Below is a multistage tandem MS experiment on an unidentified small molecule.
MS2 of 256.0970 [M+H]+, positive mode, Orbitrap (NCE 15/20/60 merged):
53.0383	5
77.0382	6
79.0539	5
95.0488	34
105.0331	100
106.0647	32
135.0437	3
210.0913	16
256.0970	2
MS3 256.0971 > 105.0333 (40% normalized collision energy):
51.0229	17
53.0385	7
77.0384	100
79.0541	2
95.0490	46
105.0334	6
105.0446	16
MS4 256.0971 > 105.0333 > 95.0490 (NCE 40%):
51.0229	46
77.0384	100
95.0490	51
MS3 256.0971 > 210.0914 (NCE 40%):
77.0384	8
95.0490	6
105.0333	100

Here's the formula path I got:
C15H14NO3+ -(C8H9NO2)-> C7H5O+
C15H14NO3+ -(CH2O2)-> C14H12NO+
Formula	C15H13NO3
Class	Benzoic acids and derivatives
Smiles	O=C(NC(C(=O)O)c1ccccc1)c1ccccc1
Name	(R)-2-Benzamido-2-phenylacetic acid
